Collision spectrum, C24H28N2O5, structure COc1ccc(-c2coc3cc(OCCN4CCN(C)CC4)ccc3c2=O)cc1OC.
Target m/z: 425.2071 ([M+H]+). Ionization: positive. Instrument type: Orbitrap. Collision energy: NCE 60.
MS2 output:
ions:
  56.0492: 4  # C3H6N+
  58.0648: 9  # C3H8N+
  70.0647: 41  # C4H8N+
  84.0804: 43  # C5H10N+
  98.0834: 8  # C5H10N2+
  112.0991: 3  # C6H12N2+
  127.1225: 100  # C7H15N2+
